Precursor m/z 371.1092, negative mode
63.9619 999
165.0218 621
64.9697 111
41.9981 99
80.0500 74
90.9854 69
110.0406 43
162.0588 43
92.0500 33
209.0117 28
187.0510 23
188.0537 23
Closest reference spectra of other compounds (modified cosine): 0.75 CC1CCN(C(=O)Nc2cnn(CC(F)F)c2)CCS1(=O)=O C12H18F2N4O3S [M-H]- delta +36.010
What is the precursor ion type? [M-H]-
If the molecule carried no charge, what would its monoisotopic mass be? 372.1165
Formula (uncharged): C16H19ClF2N4O2
Are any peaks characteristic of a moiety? 41.9981 = cyanate
Tentative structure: Cn1c(CNC(=O)N2CCC(F)(F)C(CO)C2)nc2cccc(Cl)c21
Instrument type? Orbitrap ID-X
Collision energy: NCE 60%
